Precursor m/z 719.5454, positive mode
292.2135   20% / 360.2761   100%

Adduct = [2M+H]+
Formula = C20H33N5O
Smiles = CC1CCN(c2nnc(C(=O)N3CCCC3)n2CCC2CC2)CC1(C)C
Instrument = Bruker timsTOF Pro 2
Collision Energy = 20/40/60 eV combined
Ccs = 279.5
